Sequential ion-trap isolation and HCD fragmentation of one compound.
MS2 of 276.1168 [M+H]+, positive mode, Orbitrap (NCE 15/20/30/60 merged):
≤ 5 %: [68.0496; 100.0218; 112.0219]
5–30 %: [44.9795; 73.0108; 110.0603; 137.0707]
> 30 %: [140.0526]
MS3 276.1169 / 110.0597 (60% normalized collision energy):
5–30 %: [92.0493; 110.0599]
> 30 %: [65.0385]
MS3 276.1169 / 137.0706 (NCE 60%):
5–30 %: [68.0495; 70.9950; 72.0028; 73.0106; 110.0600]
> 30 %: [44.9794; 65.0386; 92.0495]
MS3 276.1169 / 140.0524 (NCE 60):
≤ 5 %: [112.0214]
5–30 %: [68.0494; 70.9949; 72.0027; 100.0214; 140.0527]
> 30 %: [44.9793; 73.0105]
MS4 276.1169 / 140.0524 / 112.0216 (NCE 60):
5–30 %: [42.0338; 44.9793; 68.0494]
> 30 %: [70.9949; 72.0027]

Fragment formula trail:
C14H18N3OS+, minus C7H9NS gives C7H9N2O+
C14H18N3OS+, minus C7H8N2O gives C7H10NS+, minus C2H4 gives C5H6NS+
Formula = C14H17N3OS
Smiles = Cc1cccc(C(=O)NC(C)(C)c2nc(C)cs2)n1
